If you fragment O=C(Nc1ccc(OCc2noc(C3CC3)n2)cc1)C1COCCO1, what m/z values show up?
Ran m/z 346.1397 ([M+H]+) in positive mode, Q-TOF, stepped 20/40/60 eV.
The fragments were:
232.1087 999 C12H14N3O2+
164.0822 983 C8H10N3O+
278.1140 755 C13H16N3O4+
87.0449 483 C4H7O2+
147.0556 324 C8H7N2O+
346.1405 189 C17H20N3O5+
216.0775 185 C11H10N3O2+
123.0556 143 C6H7N2O+
122.0607 90 C7H8NO+
162.0667 77 C8H8N3O+
165.0661 76
119.0608 76
188.0823 67 C10H10N3O+
94.0658 63 C6H8N+
95.0609 61 C5H7N2+
237.0883 61
69.0344 58 C4H5O+
171.0555 49 C10H7N2O+
242.0934 44 C13H12N3O2+
135.0559 42
Collision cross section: 183.7
